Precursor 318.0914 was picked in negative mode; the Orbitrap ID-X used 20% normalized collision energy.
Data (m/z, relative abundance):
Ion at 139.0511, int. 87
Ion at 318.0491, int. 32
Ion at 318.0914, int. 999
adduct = [M-H]-
neutral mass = 319.0991
formula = C15H17N3O3S
smiles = COc1ccc(Cc2nnc(NC(=O)C3CCCO3)s2)cc1
name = N-[5-(4-methoxybenzyl)-1,3,4-thiadiazol-2-yl]tetrahydro-2-furancarboxamide
